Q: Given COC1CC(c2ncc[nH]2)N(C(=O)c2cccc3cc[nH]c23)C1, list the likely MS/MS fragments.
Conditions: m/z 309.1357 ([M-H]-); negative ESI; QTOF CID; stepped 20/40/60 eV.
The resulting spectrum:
105.0453 5 C6H5N2-
106.0530 2 C6H6N2-
107.0604 21 C6H7N2-
114.0348 6 C8H4N-
116.0498 12 C8H6N-
141.0457 49 C9H5N2-
159.0565 100 C9H7N2O-
259.0986 7 C16H11N4-
277.1095 60 C16H13N4O-
309.1353 9 C17H17N4O2-
